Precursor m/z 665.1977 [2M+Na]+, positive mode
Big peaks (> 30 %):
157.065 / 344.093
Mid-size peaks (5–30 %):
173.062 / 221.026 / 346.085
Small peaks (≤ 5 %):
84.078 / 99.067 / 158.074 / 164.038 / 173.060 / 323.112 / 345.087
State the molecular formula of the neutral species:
C16H19NO4S
Elucidated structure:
COc1ccc(S(=O)(=O)NCC2CCCO2)c2ccccc12
MS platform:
Bruker timsTOF Pro 2
Which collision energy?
60 eV
CCS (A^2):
257.1
